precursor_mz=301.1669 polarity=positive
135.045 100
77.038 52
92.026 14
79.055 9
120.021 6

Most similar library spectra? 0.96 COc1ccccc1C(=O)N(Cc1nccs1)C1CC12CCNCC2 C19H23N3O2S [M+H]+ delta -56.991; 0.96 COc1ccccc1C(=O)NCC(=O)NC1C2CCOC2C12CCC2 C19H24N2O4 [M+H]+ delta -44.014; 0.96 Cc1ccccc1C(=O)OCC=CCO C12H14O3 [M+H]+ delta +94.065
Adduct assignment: [M+H]+
Neutral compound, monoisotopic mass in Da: 300.1586
Elemental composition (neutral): C16H20N4O2
Annotate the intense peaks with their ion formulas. 135.045 C8H7O2+, 92.026 C4H2N3+, 77.038 C6H5+
List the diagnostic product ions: 135.045 = methylenedioxybenzyl or methoxybenzoyl; 77.038 = phenyl
Key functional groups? amide; methoxy; tertiary amine; benzene ring; piperazine; imidazole
Compound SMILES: COc1ccccc1C(=O)N1CCN(C)C(c2ncc[nH]2)C1
MS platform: Bruker timsTOF Pro 2
Collision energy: 60 eV
Collision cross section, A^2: 166.9
